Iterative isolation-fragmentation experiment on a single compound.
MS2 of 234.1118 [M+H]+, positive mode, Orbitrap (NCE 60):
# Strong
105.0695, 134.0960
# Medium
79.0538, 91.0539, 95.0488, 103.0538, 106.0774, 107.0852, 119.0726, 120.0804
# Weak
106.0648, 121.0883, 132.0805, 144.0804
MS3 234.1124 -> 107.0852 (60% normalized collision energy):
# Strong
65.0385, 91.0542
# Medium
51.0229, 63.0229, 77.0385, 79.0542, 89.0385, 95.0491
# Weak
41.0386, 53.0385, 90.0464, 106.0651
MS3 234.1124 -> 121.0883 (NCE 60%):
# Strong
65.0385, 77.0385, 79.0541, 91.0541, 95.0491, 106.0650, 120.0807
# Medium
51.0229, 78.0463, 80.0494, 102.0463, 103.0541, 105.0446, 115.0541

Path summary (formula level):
C13H16NO3+ -(C5H5NO3)-> C8H11+
C13H16NO3+ -(C5H5O3)-> C8H11N+
formula	C13H15NO3
smiles	Cc1cccc(N2CC(C(=O)O)CC2=O)c1C
